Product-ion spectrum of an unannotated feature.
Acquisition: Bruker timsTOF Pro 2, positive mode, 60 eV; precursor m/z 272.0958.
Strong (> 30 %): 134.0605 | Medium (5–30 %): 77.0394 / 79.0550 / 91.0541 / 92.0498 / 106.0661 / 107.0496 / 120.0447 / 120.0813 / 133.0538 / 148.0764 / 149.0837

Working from [M+H]+: M = 272.0958 - 1.0073 = 271.0885 Da.
Elemental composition C12H17NO4S (+2.6 ppm, RDBE 5), picked from 22 formulas within 10 ppm.
Annotated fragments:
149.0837 C9H11NO+, loss of C3H7O3S
148.0764 C9H10NO+, loss of C3H8O3S
134.0605 C8H8NO+, loss of C4H10O3S
120.0813 C8H10N+, loss of C4H8O4S
120.0447 C7H6NO+, loss of C5H12O3S
107.0496 C7H7O+, loss of C5H11NO3S
106.0661 C7H8N+, loss of C5H10O4S
79.0550 C6H7+, loss of C6H11NO4S
77.0394 C6H5+, loss of C6H13NO4S; phenyl
Assigned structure C(CS(=O)(=O)N1CCOc2cc(C)ccc21)OC; molecular formula C12H17NO4S.
